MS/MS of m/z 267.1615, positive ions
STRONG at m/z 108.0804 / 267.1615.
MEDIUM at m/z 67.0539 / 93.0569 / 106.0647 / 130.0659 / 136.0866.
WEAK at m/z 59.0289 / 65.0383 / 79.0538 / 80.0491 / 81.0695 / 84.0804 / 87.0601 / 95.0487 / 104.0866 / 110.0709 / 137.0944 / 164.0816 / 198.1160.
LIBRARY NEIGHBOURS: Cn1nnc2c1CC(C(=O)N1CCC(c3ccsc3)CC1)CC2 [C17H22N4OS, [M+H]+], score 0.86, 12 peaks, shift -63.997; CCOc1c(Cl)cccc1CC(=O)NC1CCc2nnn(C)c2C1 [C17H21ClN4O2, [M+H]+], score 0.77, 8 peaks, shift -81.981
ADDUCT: [M+H]+
FORMULA: C13H19FN4O
SMILES: Cn1nnc2c1CC(C(=O)N1CCCC1CF)CC2
INSTRUMENT: Orbitrap ID-X
COLLISION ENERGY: NCE 20/45/60 merged
